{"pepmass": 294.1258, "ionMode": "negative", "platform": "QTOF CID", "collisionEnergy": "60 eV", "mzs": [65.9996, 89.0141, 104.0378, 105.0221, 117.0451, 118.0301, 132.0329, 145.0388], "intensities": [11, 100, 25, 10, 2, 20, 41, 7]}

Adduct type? [M-H]-. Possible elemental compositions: C14H18FN3O3 (-0.5 ppm), C17H17N3O2 (+3.4 ppm), C11H19F2N3O4 (-4.4 ppm), C12H18ClN7 (+6.3 ppm); 22 CHNOPSFCl formulas within 10 ppm. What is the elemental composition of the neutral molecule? C17H17N3O2. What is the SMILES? Cc1cccc(CNC(=O)Cn2ccc(C)c(C#N)c2=O)c1.
